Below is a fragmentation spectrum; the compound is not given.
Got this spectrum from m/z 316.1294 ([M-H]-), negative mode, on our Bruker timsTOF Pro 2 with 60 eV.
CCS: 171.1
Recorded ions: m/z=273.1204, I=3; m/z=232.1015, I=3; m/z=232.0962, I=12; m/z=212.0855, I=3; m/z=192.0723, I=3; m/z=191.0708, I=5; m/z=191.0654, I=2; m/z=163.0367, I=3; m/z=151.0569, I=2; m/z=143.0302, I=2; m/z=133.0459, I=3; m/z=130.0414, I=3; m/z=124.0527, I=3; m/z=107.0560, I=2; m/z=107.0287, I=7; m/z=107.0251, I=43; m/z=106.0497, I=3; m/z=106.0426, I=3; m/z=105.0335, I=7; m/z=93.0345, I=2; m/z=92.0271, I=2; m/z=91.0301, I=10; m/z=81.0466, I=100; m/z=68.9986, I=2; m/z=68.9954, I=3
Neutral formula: C14H18F3N3O2
Structure, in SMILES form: NC(=O)c1cc(NC(=O)CC2CCC(C(F)(F)F)CC2)c[nH]1
